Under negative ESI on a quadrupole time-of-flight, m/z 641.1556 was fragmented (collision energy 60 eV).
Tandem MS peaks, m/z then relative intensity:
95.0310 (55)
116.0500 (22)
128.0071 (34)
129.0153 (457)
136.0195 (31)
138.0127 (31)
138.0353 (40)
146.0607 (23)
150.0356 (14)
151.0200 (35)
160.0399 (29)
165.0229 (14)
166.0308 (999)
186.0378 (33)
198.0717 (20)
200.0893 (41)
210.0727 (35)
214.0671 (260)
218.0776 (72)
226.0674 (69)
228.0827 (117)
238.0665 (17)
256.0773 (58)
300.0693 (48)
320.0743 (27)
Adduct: [2M-H]-
Neutral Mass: 321.0813
Formula: C16H13F2NO4
Fragments: 228.0827 C14H11FNO-; 226.0674 C14H9FNO-; 166.0308 C8H5FNO2-
Smiles: O=C(COc1ccc(F)cc1F)NCc1cccc(C(=O)O)c1
